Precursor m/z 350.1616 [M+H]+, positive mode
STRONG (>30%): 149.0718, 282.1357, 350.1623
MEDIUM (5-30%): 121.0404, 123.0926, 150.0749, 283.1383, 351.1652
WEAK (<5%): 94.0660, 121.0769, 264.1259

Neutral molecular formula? C19H19N5O2. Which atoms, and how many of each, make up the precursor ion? C19H20N5O2+. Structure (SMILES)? o1nc(-c2cccc(NC(=O)c3cnn4c3CCCC4)c2)nc1C1CC1. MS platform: Bruker timsTOF Pro 2. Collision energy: stepped 20/40/60 eV. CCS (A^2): 193.7.
